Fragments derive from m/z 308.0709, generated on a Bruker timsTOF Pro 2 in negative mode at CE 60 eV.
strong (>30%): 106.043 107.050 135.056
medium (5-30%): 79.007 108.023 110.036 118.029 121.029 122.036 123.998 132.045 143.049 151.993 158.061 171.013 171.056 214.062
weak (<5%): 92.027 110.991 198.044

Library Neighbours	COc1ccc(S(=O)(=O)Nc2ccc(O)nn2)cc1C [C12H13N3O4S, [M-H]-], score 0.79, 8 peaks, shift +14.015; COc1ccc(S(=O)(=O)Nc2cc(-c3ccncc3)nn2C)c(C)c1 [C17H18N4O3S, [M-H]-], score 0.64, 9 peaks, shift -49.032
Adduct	[M-H]-
Formula	C13H15N3O4S
Smiles	CCOc1ccc(S(=O)(=O)Nc2ccc(O)nn2)c(C)c1
Name	4-ethoxy-N-(6-hydroxypyridazin-3-yl)-2-methylbenzene-1-sulfonamide
